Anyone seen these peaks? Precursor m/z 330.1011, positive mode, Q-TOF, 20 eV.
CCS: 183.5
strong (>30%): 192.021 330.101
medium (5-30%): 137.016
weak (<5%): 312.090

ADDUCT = [M+H]+
NEUTRAL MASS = 329.0931
NEUTRAL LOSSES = H2O (water) to 312.090
FORMULA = C17H16ClN3O2
SMILES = OC1CCc2cnn(Cc3ncc(-c4cccc(Cl)c4)o3)c2C1
